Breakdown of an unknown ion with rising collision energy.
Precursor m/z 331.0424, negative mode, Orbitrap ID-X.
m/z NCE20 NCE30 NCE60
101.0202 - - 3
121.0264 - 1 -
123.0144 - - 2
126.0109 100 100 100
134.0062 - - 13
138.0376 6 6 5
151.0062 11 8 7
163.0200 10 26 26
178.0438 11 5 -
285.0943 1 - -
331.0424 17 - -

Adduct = [M-H]-
Formula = C15H13ClN4OS
Smiles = Cn1c(=NNC(=O)Nc2ccc(Cl)cc2)sc2ccccc21
